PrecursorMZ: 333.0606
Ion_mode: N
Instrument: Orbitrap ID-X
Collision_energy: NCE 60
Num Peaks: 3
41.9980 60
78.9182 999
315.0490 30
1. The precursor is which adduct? [M-H]-
2. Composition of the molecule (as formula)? C16H19BrN2O
3. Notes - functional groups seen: amide; benzene ring; aryl bromide
4. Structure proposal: c1cc(C(C)=NNC(=O)C2C3CCCCC32)ccc1Br
